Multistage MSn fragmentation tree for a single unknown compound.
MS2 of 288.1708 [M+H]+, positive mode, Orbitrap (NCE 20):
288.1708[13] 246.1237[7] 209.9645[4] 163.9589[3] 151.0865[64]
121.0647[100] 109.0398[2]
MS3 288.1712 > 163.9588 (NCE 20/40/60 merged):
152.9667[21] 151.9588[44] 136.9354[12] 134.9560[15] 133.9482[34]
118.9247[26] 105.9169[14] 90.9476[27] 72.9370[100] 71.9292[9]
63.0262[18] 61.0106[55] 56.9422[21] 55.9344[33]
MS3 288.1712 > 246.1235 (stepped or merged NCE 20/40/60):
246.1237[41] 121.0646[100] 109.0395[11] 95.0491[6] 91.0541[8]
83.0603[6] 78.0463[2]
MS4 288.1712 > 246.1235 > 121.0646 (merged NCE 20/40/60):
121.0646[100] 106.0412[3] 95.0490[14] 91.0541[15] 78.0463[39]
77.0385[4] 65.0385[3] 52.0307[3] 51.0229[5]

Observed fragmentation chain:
C16H22N3O2+ -(C3H6)-> C13H16N3O2+ -(C5H7N3O)-> C8H9O+
State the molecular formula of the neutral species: C16H21N3O2
Annotation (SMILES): CC(C)n1ncc(C(=O)NCc2ccc(OC)cc2)c1C
